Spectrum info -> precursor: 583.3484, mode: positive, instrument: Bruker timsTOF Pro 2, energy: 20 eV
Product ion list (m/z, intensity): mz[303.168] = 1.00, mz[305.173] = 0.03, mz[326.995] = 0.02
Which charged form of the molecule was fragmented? [2M+Na]+. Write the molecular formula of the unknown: C15H24N2O3. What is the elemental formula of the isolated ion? C30H48N4NaO6+. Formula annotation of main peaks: 303.168 C15H24N2NaO3+. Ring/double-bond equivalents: 5. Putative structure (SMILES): CC(C)(C)C1OCCC1CNC(=O)NCc1ccoc1.
